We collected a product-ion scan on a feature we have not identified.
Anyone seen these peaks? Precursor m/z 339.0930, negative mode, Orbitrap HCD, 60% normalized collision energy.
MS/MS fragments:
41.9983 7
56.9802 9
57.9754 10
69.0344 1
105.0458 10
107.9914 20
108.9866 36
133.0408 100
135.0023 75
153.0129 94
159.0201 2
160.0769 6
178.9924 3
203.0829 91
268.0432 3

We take [M-H]-, so the intact neutral weighs 339.0930 + 1.0073 = 340.1003 Da.
Even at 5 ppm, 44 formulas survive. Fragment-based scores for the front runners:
C14H17FN4O3S -0.8 ppm, 100%
C9H18ClFN8OS +1.7 ppm, 100%
C15H21N2O3PS -2.3 ppm, 99%
C17H16N4O2S +2.6 ppm, 100%
Tie-break: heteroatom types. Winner C17H16N4O2S (+2.6 ppm, RDBE 12); runner-up C14H17FN4O3S needs more element kinds.
Given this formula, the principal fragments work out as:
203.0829 C11H11N2O2-, loss of C6H4N2S
135.0023 C6H3N2S-, loss of C11H12N2O2
133.0408 C7H5N2O-, loss of C10H10N2OS
105.0458 C6H5N2-, loss of C11H10N2O2S
41.9983 CNO-, loss of C16H15N3OS; cyanate
Give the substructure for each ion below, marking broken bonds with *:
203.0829 *C(=O)Nc1ccc(NC(=O)CCC)cc1
135.0023 *c1ccc2nsnc2c1
105.0458 *Nc1ccc(N*)cc1
Structure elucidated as CCCC(=O)Nc1ccc(NC(=O)c2ccc3nsnc3c2)cc1; its formula is C17H16N4O2S.
